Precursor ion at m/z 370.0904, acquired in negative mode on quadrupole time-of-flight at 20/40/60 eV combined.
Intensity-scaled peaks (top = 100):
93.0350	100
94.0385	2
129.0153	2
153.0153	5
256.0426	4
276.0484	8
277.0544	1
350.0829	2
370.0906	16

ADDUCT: [M-H]-
FORMULA: C20H15F2NO4
SMILES: c1(OCc2ccoc2C(=O)NC2COc3cc(F)cc(F)c32)ccccc1
